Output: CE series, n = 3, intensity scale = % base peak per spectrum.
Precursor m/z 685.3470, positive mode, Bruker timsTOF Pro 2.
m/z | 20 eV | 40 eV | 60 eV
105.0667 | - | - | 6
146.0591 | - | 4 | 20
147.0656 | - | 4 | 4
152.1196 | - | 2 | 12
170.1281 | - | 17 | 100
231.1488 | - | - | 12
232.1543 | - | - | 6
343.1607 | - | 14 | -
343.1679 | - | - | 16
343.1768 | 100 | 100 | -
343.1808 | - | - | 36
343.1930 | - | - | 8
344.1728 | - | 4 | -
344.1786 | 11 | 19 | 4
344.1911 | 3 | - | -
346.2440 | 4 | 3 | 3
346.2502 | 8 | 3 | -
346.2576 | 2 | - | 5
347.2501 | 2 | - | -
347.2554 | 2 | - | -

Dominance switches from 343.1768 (C18H23N4O3+) to 170.1281 (C8H16N3O+) across the collision energy range.
1. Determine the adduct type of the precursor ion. [2M+H]+
2. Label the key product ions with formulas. 343.1768 C18H23N4O3+; 231.1488 C14H19N2O+; 170.1281 C8H16N3O+; 152.1196 C8H14N3+; 146.0591 C9H8NO+
3. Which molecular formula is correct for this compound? C18H22N4O3
4. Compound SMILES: C1(N2CCNC2=O)CCN(C(=O)C2CC(=O)Nc3ccccc32)CC1
